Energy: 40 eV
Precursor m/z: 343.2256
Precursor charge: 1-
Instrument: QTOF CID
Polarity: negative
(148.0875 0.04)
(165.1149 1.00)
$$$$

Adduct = [M-H]-
Formula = C18H28N6O
Precursor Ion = C18H27N6O-
Fragments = 165.1149 C8H13N4-, 148.0875 C8H10N3-
Smiles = CCc1nn(C)c(CC)c1CC(=O)N1CCCCC1c1n[nH]c(C)n1
